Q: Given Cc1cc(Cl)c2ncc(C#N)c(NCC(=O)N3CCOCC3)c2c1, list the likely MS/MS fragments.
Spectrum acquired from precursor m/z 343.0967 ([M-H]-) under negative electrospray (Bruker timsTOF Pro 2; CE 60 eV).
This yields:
mz,intensity,formula
90.009,22,
180.056,16,C11H6N3-
190.042,12,
191.050,16,
201.022,100,C11H6ClN2-
216.032,41,C11H7ClN3-
227.024,20,
228.032,10,C12H7ClN3-
CCS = 191.5
